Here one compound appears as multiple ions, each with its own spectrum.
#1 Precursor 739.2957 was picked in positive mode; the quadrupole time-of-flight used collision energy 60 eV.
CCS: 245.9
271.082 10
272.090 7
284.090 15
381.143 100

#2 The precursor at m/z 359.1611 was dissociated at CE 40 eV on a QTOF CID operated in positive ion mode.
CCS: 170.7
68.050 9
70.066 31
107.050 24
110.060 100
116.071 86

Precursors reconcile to 358.1532 from 739.2957 as [2M+Na]+, 358.1538 from 359.1611 as [M+H]+.
Neutral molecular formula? C19H22N2O5. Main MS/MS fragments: from the [M+H]+ precursor, 116.071 C5H10NO2+; 110.060 C6H8NO+; 107.050 C7H7O+; 70.066 C4H8N+; 68.050 C4H6N+. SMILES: C1CC(C(=O)O)N(C(=O)Cc2ccc(OCc3c(C)noc3C)cc2)C1. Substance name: 1-(2-{4-[(3,5-dimethyl-1,2-oxazol-4-yl)methoxy]phenyl}acetyl)pyrrolidine-2-carboxylic acid.
